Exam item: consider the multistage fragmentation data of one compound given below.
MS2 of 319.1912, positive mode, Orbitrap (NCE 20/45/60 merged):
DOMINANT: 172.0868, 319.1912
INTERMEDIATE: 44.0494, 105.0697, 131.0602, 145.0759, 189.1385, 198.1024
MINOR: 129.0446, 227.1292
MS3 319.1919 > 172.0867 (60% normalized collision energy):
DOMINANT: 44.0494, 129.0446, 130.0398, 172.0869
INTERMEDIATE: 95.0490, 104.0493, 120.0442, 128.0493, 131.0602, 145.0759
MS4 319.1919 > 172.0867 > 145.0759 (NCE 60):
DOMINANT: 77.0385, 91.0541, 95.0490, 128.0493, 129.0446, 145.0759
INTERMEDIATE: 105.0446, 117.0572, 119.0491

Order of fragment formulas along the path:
C20H23N4+ -(C10H13N)-> C10H10N3+ -(CHN)-> C9H9N2+
Question: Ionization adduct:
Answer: [M+H]+
Question: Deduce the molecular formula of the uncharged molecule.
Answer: C20H22N4
Question: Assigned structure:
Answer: c1ccc(CCN2CCN(c3ncnc4ccccc34)CC2)cc1
